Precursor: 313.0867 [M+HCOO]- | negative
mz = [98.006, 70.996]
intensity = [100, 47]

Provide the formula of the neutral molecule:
C12H16N2O3S
Neutral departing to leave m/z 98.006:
C9H13NO5
Functional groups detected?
carboxylic acid, amide, piperidine, thiazole
Annotation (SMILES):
C1(CC(=O)O)CCN(C(=O)c2scnc2C)CC1
MS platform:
Orbitrap ID-X
Collision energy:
NCE 45
